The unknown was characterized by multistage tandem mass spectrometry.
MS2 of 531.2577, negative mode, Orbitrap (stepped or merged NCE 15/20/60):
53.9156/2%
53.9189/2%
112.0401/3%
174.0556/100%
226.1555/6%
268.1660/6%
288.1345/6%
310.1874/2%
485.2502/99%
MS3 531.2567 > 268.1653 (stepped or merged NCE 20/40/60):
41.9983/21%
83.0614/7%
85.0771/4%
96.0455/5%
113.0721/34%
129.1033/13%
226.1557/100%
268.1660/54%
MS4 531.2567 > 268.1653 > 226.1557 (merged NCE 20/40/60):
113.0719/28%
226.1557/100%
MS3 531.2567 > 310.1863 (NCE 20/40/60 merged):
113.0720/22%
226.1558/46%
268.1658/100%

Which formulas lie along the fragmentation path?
C25H35N6O7- -(C14H15O5)-> C11H20N6O2- -(N3)-> C11H20N3O2-
What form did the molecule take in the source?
[M+HCOO]-
Identify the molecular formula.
C24H34N6O5
Please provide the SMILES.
CC(=O)NC(CC(C)C)C(=O)NC(CCCN=C(N)N)C(=O)Nc1ccc2c(C)cc(=O)oc2c1
Identify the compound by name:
Ac-Leu-Arg-AMC
